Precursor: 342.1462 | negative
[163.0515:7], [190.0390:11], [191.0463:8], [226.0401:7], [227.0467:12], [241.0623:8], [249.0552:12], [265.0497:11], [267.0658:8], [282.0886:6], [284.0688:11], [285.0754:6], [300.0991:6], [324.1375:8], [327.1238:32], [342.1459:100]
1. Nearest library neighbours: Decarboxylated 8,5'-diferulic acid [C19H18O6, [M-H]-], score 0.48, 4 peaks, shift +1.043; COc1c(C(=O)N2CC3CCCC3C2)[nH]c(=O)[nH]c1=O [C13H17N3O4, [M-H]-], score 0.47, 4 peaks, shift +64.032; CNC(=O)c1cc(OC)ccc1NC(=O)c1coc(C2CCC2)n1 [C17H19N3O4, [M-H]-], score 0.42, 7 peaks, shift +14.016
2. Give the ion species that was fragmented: [M-H]-
3. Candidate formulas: C18H21N3O4 (+0.8 ppm), C11H18F5N7 (-2.6 ppm), C13H30ClN3OS2 (+4.6 ppm), C9H20F3N9S (+5.9 ppm), C13H27FNO6P (-7.4 ppm); 52 CHNOPSFCl formulas within 10 ppm
4. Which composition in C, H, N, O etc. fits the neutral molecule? C18H21N3O4
5. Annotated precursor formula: C18H20N3O4-
6. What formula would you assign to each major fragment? 327.1238 C17H17N3O4-; 324.1375 C18H18N3O3-; 300.0991 C15H14N3O4-; 285.0754 C14H11N3O4-; 284.0688 C14H10N3O4-; 241.0623 C13H9N2O3-; 191.0463 C9H7N2O3-; 163.0515 C8H7N2O2-
7. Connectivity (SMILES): O(c1ccc(C(=O)Nc2ccc(OC)cc2C(=O)NC)cn1)C(C)C
8. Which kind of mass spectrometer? Bruker timsTOF Pro 2
9. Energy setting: 20/40/60 eV combined
10. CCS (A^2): 191.3
